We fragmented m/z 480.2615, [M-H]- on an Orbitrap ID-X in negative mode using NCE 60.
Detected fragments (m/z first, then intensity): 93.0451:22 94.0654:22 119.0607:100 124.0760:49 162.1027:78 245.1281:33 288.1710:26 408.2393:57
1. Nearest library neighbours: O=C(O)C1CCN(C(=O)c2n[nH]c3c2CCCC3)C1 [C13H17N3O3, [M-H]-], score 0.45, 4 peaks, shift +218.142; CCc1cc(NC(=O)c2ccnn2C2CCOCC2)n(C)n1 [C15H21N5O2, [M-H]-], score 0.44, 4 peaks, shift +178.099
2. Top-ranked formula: C26H35N5O4
3. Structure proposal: CCOC(=O)c1[nH]c(C)c(C(=O)N2CCC(CC(=O)N3CCN(c4ccccn4)CC3)CC2)c1C
